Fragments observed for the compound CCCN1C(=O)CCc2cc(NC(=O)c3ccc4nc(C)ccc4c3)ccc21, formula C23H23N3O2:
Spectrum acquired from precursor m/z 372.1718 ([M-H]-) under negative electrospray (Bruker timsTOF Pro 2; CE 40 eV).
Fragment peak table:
|Product m/z|Abund|assignment|
|-----|-----|-----|
|300.1138|79|C19H14N3O-|
|301.1198|97||
|329.1168|66|C20H15N3O2-|
|372.1755|100||
Ion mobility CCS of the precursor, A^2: 214.1
